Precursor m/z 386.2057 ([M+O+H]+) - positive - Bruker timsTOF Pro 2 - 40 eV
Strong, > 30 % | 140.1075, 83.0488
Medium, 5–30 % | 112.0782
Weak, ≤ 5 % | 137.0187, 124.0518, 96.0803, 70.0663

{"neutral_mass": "369.2028", "precursor_ion": "C19H27F3N3O2+", "fragments": "140.1075 C8H14NO+, 83.0488 C5H7O+", "formula": "C19H26F3N3O", "smiles": "CC1CC1C(=O)NCCCN1CCN(c2cccc(C(F)(F)F)c2)CC1"}
